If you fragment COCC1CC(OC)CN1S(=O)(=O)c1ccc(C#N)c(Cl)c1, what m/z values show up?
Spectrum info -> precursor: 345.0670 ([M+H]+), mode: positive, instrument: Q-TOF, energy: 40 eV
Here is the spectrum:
LARGE: 98.061 / 113.084 / 135.996 / 164.002 | MEDIUM: 110.041 / 83.073 / 199.957 / 80.050 / 152.052 / 68.050 / 82.065 / 154.007 / 153.055 / 183.962 | SMALL: 281.014 / 174.003
